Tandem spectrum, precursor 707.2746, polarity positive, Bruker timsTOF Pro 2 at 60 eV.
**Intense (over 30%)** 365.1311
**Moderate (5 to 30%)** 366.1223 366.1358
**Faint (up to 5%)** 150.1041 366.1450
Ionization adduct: [2M+Na]+
Monoisotopic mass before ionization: 342.1416
Composition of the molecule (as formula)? C14H17F3N6O
What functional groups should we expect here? lactam; pyrazole; trifluoromethyl
Connectivity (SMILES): c1cn(C)nc1N1CCCC(Nc2ccn(CC(F)(F)F)n2)C1=O
